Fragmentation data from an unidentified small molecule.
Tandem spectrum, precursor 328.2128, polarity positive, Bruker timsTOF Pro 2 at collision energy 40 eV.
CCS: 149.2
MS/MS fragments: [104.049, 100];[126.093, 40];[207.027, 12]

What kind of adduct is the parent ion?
[M+NH4]+
Which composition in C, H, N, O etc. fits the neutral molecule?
C18H22N4O
Can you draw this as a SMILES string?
O=C(c1ccc(CN2CCCC2)cc1)N1CCc2[nH]ncc2C1
